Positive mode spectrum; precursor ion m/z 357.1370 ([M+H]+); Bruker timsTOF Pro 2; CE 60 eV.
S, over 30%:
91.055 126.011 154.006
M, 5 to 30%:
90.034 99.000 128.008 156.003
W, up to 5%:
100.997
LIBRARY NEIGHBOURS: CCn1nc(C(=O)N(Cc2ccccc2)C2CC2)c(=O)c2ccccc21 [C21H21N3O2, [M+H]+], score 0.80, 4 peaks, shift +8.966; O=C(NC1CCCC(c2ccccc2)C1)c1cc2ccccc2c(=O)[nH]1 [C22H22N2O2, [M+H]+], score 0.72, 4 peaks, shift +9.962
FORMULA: C20H21ClN2O2
GROUPS: amide, benzene ring, aryl chloride
SMILES: CCC(C(=O)Nc1ccc(C(=O)NC2CC2)c(Cl)c1)c1ccccc1
NAME: 2-chloro-N-cyclopropyl-4-(2-phenylbutanamido)benzamide
